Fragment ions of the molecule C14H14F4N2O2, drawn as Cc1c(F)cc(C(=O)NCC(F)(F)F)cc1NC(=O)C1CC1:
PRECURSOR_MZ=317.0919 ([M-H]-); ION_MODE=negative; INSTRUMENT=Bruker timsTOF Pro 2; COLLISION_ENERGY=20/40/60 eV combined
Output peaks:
**large (over 30%)** 317.093 [C14H13F4N2O2-]
**medium (5 to 30%)** 297.085 [C14H12F3N2O2-],277.079 [C14H11F2N2O2-],259.068 [C14H9F2N2O-],257.073 [C14H10FN2O2-],209.053 [C10H7F2N2O-],192.083 [C11H11FNO-],124.057 [C7H7FN-]
